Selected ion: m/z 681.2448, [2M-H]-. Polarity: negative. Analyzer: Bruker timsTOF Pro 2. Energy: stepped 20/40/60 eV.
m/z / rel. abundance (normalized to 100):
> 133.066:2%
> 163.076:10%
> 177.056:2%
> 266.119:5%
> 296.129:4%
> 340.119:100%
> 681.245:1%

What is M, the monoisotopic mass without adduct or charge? 341.1263
Best-fit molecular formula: C19H19NO5
Moieties: carboxylic acid; amide; methoxy; benzene ring
Predicted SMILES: COc1ccc2c(c1)OCC(C(=O)NCc1cccc(C(=O)O)c1)C2
